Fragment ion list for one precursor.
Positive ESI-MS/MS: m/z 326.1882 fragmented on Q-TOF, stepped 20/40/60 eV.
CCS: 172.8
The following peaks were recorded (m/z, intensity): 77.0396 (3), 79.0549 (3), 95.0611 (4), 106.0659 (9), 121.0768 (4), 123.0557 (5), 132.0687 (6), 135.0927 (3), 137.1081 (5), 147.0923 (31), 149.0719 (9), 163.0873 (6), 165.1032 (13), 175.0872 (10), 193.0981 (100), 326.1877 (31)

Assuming [M+H]+, what neutral mass results? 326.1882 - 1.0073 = 325.1809 Da.
Of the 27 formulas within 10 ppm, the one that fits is C16H24FN3O3 (+2.3 ppm, RDBE 6).
Interpreting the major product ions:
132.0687 C8H8N2+, loss of C8H17FNO3
123.0557 C6H7N2O+, loss of C10H18FNO2
106.0659 C4H9FNO+, loss of C12H16N2O2
Result: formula C16H24FN3O3, SMILES Cn1cc(C(=O)N2CCCC(F)(CO)C2)c(C2CCOCC2)n1
